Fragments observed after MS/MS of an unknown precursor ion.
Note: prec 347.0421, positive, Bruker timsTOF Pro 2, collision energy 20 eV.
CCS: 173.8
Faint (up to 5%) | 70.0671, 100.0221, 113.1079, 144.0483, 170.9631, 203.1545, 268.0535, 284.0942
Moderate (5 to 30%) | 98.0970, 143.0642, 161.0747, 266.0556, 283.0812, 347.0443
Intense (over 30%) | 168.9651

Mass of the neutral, [M+H]+ basis: 347.0421 - 1.0073 = 346.0348 Da
Elemental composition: C13H19BrN2O2S, -0.7 ppm, RDBE 5.
Fragment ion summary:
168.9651 C7H6Br+, loss of C6H14N2O2S
161.0747 C6H13N2OS+, loss of C7H7BrO
144.0483 C6H10NOS+, loss of C7H10BrNO
143.0642 C6H11N2S+, loss of C7H9BrO2
113.1079 C6H13N2+, loss of C7H7BrO2S
98.0970 C6H12N+, loss of C7H8BrNO2S
Pieces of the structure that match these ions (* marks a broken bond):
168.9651 *Cc1ccc(Br)cc1
113.1079 *N1CCC(N)CC1C
Hence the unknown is NC1CCN(S(=O)(=O)Cc2ccc(Br)cc2)C(C)C1, corresponding to C13H19BrN2O2S.
